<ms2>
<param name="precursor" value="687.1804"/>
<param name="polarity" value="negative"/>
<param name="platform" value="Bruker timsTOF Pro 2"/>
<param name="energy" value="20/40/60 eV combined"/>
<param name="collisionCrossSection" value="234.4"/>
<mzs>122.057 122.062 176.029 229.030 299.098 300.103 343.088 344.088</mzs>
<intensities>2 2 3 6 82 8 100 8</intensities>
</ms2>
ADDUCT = [2M-H]-
FORMULA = C16H16N4O3S
GROUPS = carboxylic acid, tertiary amine, piperazine, furan, thiophene, pyrimidine
SMILES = c1(N2CCN(Cc3ccoc3C(=O)O)CC2)ncnc2ccsc12
